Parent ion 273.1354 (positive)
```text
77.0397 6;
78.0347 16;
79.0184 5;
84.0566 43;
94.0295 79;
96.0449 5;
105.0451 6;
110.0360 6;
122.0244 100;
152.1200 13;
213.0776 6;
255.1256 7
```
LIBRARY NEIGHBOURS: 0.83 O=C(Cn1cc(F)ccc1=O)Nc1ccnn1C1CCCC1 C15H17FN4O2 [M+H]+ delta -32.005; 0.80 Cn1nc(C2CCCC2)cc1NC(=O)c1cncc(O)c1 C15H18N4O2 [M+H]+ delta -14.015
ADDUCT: [M+H]+
FORMULA: C14H16N4O2
FRAGMENTS: 255.1256 C14H15N4O+, 213.0776 C11H9N4O+, 152.1200 C8H14N3+, 122.0244 C6H4NO2+, 105.0451 C6H5N2+, 94.0295 C5H4NO+, 84.0566 C3H6N3+, 78.0347 C5H4N+
SMILES: O=C(Nc1cc(C2CCCC2)[nH]n1)c1ccc(O)nc1
INSTRUMENT: Bruker timsTOF Pro 2
COLLISION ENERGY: 60 eV
CCS: 169.6
